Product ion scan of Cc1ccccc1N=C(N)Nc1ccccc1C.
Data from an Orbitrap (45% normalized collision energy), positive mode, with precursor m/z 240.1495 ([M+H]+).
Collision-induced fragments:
m/z: 93.0570 | I: 8 C6H7N+
m/z: 106.0648 | I: 75 C7H8N+
m/z: 108.0805 | I: 100 C7H10N+
m/z: 116.0492 | I: 31 C8H6N+
m/z: 133.0758 | I: 98 C8H9N2+
m/z: 223.1231 | I: 21 C15H15N2+
m/z: 240.1497 | I: 16 C15H18N3+
